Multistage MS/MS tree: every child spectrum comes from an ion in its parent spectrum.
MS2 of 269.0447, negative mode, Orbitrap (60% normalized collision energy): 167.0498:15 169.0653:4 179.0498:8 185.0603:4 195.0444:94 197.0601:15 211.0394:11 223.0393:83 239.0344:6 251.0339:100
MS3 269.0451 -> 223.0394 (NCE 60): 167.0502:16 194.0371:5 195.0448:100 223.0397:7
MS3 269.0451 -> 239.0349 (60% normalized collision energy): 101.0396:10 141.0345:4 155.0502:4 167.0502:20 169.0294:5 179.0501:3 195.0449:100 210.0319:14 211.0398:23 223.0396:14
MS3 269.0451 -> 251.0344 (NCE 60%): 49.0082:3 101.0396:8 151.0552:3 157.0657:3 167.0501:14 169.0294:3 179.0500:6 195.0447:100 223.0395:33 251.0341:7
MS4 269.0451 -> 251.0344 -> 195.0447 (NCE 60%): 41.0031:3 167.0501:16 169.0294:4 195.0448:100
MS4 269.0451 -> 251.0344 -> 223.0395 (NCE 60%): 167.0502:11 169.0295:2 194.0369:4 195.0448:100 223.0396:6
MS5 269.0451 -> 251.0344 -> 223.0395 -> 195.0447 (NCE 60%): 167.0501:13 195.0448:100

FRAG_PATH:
C15H9O5- -(CH2O2)-> C14H7O3-
C15H9O5- -(CH2O)-> C14H7O4-
C15H9O5- -(H2O)-> C15H7O4- -(C2O2)-> C13H7O2-
C15H9O5- -(H2O)-> C15H7O4- -(CO)-> C14H7O3- -(CO)-> C13H7O2-
- State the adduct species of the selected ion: [M-H]-
- What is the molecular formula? C15H10O5
- State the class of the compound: Anthraquinones
- Deduced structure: O=C1c2ccccc2C(=O)c2c1cc(O)c(CO)c2O
- Compound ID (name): Lucidin
- Organisms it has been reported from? Rubia tinctorum, Rubia wallichiana and 9 more
